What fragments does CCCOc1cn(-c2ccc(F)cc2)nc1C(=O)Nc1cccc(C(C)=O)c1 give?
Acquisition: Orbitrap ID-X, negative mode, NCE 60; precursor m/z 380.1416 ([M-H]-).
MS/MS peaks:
LARGE [30-100%]: 149.027 / 176.038
MEDIUM [5-30%]: 61.988 / 95.030 / 109.033
